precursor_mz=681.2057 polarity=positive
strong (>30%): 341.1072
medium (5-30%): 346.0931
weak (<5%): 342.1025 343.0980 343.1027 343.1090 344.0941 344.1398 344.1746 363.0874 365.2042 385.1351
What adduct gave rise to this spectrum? [2M+H]+. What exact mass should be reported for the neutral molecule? 340.1005. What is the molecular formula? C14H17FN4O3S. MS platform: Bruker timsTOF Pro 2. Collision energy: 20 eV. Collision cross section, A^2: 256.7.
